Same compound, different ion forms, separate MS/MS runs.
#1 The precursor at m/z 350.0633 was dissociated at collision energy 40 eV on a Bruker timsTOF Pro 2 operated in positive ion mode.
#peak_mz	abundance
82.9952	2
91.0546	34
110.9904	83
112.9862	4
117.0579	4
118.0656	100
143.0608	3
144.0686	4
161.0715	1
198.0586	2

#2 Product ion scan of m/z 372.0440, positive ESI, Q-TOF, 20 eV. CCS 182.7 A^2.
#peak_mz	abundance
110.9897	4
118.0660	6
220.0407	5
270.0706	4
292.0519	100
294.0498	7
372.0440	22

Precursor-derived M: 349.0560 from 350.0633 as [M+H]+, 349.0548 from 372.0440 as [M+Na]+.
FORMULA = C15H15N3O3S2
FRAGMENTS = from the [M+H]+ precursor, 118.0656 C8H8N+, 117.0579 C8H7N+, 91.0546 C7H7+
SMILES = CS(=O)(=O)Cc1ccccc1NCc1noc(-c2cccs2)n1
